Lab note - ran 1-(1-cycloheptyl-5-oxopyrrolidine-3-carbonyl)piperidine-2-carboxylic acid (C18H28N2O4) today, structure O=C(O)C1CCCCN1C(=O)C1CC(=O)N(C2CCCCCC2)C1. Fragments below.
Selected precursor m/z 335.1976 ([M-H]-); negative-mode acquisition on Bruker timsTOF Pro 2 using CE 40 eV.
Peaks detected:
strong [> 30 %]: [128.072 [C6H10NO2-] / 150.093 [C9H12NO-] / 178.124 [C11H16NO-] / 206.118 [C12H16NO2-]]
medium [5–30 %]: [82.029 [C4H4NO-] / 152.108 [C9H14NO-] / 166.087 [C9H12NO2-] / 208.134 [C12H18NO2-]]
